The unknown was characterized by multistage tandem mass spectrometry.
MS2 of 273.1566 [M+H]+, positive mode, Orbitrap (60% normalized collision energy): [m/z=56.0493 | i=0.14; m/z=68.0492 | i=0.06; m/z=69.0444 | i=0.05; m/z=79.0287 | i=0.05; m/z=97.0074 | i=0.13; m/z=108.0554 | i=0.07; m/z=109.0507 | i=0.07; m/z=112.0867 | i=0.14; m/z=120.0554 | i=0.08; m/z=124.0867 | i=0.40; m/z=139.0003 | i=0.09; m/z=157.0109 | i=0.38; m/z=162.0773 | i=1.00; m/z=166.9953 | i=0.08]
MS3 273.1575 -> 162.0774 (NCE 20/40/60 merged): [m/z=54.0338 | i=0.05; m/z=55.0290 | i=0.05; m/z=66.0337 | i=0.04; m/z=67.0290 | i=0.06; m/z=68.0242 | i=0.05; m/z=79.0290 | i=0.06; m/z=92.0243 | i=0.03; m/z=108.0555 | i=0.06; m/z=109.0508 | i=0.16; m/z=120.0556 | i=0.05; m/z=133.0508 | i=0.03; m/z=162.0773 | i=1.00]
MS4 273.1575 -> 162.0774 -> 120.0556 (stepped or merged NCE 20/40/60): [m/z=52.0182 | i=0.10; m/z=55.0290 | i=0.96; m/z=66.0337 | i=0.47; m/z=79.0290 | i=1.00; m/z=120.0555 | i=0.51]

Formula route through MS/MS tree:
C12H17N8+ -(C5H9N3)-> C7H8N5+ -(CH2N2)-> C6H6N3+
- What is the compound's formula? C12H16N8
- What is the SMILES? Cc1cc(NCCc2nnc(C)n2C)n2ncnc2n1
